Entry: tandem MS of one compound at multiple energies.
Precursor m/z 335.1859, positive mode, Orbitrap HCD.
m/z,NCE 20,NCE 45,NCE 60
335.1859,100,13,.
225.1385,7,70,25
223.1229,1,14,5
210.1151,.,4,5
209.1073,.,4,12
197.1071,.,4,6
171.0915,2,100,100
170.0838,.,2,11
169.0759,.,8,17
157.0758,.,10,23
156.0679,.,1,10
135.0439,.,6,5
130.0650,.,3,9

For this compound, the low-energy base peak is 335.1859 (C20H23N4O+) and the high-energy base peak is 171.0915 (C11H11N2+).
Adduct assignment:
[M+H]+
Q: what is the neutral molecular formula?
C20H22N4O
Structure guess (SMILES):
Cc1cnc(OCC2CCCN(c3ccnc4ccccc34)C2)nc1
